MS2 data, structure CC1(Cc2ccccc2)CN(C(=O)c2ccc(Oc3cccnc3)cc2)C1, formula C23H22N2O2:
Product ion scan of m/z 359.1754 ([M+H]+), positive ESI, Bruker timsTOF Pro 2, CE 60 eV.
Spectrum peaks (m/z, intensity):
strong (>30%): 91.055 [C7H7+] 115.055 [C9H7+] 117.070 [C9H9+] 141.058 [C10H7N+] 142.065 [C10H8N+] 171.068 [C11H9NO+] 198.056 [C12H8NO2+]
medium (5-30%): 78.034 [C5H4N+] 79.042 [C5H5N+] 103.055 [C8H7+] 105.070 [C8H9+] 121.029 [C7H5O2+] 128.062 [C10H8+] 129.070 [C10H9+] 130.078 [C10H10+] 169.053 [C11H7NO+] 170.061 [C11H8NO+]
weak (<5%): 77.040 [C6H5+] 127.055 [C10H7+] 145.101 [C11H13+]
CCS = 190.2
